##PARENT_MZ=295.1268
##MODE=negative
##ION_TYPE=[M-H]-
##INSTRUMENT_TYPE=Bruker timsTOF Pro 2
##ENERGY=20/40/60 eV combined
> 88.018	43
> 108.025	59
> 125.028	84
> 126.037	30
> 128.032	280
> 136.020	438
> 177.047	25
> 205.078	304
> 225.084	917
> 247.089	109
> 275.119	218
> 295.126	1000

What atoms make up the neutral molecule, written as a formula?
C15H18F2N2O2
Annotated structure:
CC(C)C(=O)N1CCCC1C(=O)Nc1cc(F)ccc1F
